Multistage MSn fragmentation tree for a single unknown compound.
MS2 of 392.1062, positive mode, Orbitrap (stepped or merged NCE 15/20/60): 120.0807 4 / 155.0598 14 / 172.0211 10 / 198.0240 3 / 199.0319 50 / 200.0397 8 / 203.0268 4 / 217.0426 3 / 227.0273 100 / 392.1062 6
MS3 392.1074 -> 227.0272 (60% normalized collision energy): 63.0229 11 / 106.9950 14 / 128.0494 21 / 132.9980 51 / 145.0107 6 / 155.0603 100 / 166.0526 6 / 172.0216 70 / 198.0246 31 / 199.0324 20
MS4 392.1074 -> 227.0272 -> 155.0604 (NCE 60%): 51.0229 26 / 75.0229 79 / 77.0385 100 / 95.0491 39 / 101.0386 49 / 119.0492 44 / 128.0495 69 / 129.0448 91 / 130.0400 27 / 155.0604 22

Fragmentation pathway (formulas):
C21H18N3O3S+ -(C9H11NO2)-> C12H7N2OS+
1. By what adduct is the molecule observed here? [M+H]+
2. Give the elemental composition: C21H17N3O3S
3. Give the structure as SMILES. O=C(NC(Cc1ccccc1)C(=O)O)c1ccc2nc(-n3cccc3)sc2c1
